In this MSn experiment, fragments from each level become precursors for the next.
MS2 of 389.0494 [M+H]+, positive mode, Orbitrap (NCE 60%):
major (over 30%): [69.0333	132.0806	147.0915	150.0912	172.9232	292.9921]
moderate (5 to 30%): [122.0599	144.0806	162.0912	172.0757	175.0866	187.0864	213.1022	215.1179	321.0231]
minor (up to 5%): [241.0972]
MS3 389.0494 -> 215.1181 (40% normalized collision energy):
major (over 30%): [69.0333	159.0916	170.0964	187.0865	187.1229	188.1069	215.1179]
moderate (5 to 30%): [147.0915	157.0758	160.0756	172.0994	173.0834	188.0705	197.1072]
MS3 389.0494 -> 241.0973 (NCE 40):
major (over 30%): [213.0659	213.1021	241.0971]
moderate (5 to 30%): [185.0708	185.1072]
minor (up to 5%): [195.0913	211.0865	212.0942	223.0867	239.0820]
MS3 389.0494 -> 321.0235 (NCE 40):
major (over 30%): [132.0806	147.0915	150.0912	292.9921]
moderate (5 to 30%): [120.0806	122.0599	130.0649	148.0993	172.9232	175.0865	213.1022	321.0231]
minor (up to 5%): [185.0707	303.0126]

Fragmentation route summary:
C18H18BrN2O3+ -(C5H3BrO2)-> C13H15N2O+
C18H18BrN2O3+ -(C4H5BrO)-> C14H13N2O2+
C18H18BrN2O3+ -(C4H4O)-> C14H14BrN2O2+
1. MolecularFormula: C18H17BrN2O3
2. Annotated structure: C1(C(=O)N2CCCc3ccc(NC(=O)c4ccc(Br)o4)cc32)CC1
